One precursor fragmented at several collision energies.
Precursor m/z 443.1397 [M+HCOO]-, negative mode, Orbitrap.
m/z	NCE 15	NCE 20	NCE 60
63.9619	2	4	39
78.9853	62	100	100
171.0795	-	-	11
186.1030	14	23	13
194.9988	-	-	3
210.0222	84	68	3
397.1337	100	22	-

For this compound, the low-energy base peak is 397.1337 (C20H21N4O3S-) and the high-energy base peak is 78.9853 (CH3O2S-).
Formula: C20H22N4O3S
Smiles: c1cc(NC(=O)Nc2c(-c3ccccc3)c(C)nn2C)ccc1CS(C)(=O)=O
